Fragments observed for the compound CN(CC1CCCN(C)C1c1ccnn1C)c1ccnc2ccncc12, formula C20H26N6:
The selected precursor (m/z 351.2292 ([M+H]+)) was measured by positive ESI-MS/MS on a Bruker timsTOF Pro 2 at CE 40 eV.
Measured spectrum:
big peaks (above 30% of base peak): 172.087 [C10H10N3+], 192.150 [C11H18N3+]
mid-size peaks (5-30%): 95.060 [C5H7N2+], 110.096 [C7H12N+], 131.061 [C8H7N2+], 145.076 [C9H9N2+], 157.063 [C9H7N3+], 178.134 [C10H16N3+]
small peaks (below 5%): 124.087 [C6H10N3+], 174.101 [C10H12N3+]
Ion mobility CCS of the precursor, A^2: 180.8
